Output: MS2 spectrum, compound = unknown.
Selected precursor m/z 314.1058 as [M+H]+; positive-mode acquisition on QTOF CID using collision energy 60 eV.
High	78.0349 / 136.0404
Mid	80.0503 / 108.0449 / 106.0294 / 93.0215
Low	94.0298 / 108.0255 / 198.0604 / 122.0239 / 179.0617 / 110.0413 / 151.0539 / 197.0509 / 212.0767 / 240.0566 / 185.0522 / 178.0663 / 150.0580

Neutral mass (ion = [M+H]+): 314.1058 - 1.0073 = 313.0985 Da.
Formula: C15H12FN5O2, +3.3 ppm, RDBE 12 (one of 46 candidates at 10 ppm).
Annotated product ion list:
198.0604 C12H7FN2+, loss of C3H6N3O2
136.0404 C7H6NO2+, loss of C8H7FN4
108.0449 C6H6NO+, loss of C9H7FN4O
108.0255 C6H3FN+, loss of C9H10N4O2
Taken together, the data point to COc1ncccc1C(=O)Nc1cc(-c2nc[nH]n2)ccc1F (C15H12FN5O2).
